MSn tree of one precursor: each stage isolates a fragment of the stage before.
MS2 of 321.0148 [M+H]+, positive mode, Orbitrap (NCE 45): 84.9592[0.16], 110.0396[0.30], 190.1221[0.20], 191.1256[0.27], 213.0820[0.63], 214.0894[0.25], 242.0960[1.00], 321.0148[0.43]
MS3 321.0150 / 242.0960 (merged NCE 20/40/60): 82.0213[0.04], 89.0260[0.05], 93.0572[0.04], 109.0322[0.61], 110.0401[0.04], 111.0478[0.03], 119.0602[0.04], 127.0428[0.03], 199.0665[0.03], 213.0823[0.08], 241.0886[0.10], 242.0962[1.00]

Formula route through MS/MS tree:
C13H11BrFN4+, minus Br gives C13H11FN4+
{"formula": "C13H10BrFN4", "smiles": "Cc1cc2nn(-c3ccc(F)cc3)nc2c(Br)c1N"}
